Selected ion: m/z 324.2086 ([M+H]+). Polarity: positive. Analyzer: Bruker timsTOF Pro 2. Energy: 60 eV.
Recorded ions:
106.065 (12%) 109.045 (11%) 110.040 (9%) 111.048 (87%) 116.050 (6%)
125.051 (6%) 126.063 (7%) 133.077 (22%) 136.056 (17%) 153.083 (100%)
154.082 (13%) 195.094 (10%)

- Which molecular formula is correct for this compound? C17H26FN3O2
- Give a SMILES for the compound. c1(NC(C)=O)cc(NC(C)C(=O)N(C(C)C)C(C)C)ccc1F
- Identity: 2-[(3-acetamido-4-fluorophenyl)amino]-N,N-bis(propan-2-yl)propanamide
